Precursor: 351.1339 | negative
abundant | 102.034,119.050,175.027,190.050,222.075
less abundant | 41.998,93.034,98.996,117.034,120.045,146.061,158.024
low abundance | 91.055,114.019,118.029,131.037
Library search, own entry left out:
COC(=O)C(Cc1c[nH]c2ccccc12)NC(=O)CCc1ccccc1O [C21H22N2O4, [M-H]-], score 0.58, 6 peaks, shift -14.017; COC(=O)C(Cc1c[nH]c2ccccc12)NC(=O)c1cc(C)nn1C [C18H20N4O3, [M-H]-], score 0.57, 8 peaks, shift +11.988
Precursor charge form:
[M-H]-
Exact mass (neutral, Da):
352.1423
Elemental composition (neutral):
C20H20N2O4
The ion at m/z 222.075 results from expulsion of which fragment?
C9H7N
Structural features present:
ester; amide; methoxy; benzene ring; indole
Structure, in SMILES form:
COC(=O)C(Cc1c[nH]c2ccccc12)NC(=O)c1ccccc1OC
MS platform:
Orbitrap ID-X, MSn scans merged into one pseudo-MS2
Which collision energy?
merged NCE 20/30/40/60
